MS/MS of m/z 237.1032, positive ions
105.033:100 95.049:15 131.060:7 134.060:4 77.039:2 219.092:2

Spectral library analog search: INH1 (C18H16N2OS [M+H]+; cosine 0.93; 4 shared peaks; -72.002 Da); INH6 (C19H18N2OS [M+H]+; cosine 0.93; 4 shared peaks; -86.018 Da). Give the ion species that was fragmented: [M+H]+. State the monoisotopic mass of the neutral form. 236.0950. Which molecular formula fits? C15H12N2O. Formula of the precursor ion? C15H13N2O+. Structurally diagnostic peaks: 105.033 = benzoyl; 77.039 = phenyl. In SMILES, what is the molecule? O=C(Nc1ccc2[nH]ccc2c1)c1ccccc1. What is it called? N-(1H-indol-5-yl)benzamide. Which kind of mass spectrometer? Orbitrap ID-X. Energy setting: 45% (normalized).
